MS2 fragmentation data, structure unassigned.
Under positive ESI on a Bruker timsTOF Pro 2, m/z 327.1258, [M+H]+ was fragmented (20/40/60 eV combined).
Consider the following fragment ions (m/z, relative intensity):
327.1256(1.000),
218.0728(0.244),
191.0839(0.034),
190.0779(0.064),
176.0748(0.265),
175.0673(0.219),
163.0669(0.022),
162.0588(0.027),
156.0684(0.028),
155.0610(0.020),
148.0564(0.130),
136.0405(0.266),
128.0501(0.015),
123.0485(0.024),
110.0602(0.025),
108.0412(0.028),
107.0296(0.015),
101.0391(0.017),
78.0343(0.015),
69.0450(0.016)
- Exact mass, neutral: 326.1179
- Which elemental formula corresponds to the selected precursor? C17H16FN4O2+
- Label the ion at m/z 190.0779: C10H9FN3+
- Molecular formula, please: C17H15FN4O2
- Suggested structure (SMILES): Cn1cccc(C(=O)NCc2ccc(-n3ccnc3)c(F)c2)c1=O
- What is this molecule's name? N-{[3-fluoro-4-(1H-imidazol-1-yl)phenyl]methyl}-1-methyl-2-oxo-1,2-dihydropyridine-3-carboxamide
